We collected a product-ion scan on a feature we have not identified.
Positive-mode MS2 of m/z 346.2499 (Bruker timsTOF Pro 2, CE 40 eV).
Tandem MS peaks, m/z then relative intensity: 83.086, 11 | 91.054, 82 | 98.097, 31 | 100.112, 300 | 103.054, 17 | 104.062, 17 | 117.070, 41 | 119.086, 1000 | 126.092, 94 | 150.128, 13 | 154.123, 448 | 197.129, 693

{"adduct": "[M+H]+", "formula": "C20H31N3O2", "smiles": "CCc1ccc(CN(C)C(=O)NCCC(=O)N2CCCCCC2)cc1"}
